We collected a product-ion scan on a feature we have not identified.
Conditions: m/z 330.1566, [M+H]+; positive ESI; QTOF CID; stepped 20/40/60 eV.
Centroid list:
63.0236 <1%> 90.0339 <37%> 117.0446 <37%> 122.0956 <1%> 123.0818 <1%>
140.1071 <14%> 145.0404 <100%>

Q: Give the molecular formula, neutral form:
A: C16H19N5O3
Q: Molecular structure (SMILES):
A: O=C(O)CCC1CCCCN1C(=O)c1cccc(-n2cnnn2)c1
